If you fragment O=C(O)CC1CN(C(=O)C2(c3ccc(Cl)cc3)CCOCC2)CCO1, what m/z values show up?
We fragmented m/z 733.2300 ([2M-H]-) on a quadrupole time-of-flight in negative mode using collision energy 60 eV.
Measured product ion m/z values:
major (30-100%) at m/z 195.058 [C11H12ClO-], 366.111 [C18H21ClNO5-].
moderate (5-30%) at m/z 129.055 [C6H9O3-], 159.082 [C11H11O-], 282.090 [C14H17ClNO3-].
minor (0-5%) at m/z 86.024 [C3H4NO2-], 239.048 [C12H12ClO3-].
